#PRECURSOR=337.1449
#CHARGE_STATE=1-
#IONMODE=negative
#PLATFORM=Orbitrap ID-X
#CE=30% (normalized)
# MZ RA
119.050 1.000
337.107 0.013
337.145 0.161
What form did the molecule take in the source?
[M-H]-
Formula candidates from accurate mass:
C21H22O4 (+1.1 ppm), C14H28ClN2O3P (-1.3 ppm), C9H22F4N6OS (+2.9 ppm), C19H27FS2 (-4.9 ppm), C16H22F4O3 (+4.9 ppm); 23 CHNOPSFCl formulas within 5 ppm
Determine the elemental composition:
C21H22O4
Any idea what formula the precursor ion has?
C21H21O4-
Q: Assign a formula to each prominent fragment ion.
119.050 C8H7O-
Which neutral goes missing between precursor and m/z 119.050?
C13H14O3
Does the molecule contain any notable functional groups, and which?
ketone; phenol; methoxy; benzene ring; prenyl
Report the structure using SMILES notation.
COc1ccc(C(=O)C=Cc2ccc(O)cc2)c(O)c1CC=C(C)C
What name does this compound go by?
4-Hydroxyderricin
